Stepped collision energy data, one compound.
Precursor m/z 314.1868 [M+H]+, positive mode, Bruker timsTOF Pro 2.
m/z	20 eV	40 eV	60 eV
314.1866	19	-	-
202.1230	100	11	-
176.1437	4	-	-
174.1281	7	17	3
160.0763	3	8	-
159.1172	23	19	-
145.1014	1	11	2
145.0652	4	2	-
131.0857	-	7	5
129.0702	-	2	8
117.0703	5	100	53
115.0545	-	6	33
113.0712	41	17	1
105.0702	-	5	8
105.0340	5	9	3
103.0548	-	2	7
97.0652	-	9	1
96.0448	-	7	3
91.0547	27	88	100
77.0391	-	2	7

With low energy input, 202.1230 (C13H16NO+) is the prominent product ion; with high energy input, 91.0547 (C7H7+) is.
1. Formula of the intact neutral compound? C18H23N3O2
2. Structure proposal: Cc1cc(CNC(=O)N2CC(C)(C)CC2c2ccccc2)no1
